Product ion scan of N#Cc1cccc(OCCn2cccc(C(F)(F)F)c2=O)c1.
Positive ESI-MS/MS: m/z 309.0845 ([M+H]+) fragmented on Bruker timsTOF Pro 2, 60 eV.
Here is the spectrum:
144.026 | 100 C6H4F2NO+; 96.025 | 68; 102.034 | 64; 91.055 | 63; 116.050 | 49 C8H6N+; 117.057 | 28 C8H7N+; 146.022 | 24 C6H3F3N+; 124.020 | 20 C6H3FNO+; 170.042 | 19 C8H6F2NO+; 75.023 | 19; 115.023 | 17; 101.039 | 17; 89.039 | 17; 126.016 | 13 C6H2F2N+; 118.065 | 12 C8H8N+; 76.019 | 12
